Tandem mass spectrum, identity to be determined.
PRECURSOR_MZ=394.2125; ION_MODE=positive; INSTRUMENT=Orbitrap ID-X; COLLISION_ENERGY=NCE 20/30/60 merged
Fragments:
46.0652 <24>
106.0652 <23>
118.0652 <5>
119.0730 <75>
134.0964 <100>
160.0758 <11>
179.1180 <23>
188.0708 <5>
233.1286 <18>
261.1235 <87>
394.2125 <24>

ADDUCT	[M+H]+
FORMULA	C23H27N3O3
SMILES	CCc1ccccc1N1CC(C(=O)Nc2ccc(CC(=O)N(C)C)cc2)CC1=O
NAME	N-{4-[(dimethylcarbamoyl)methyl]phenyl}-1-(2-ethylphenyl)-5-oxopyrrolidine-3-carboxamide
